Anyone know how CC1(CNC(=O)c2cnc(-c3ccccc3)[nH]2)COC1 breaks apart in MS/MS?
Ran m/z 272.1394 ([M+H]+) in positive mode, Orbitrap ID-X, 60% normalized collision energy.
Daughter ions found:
strong (>30%): 116.0493 189.0659
medium (5-30%): 143.0603 170.0713 171.0554
weak (<5%): 43.0178 89.0383 128.0494
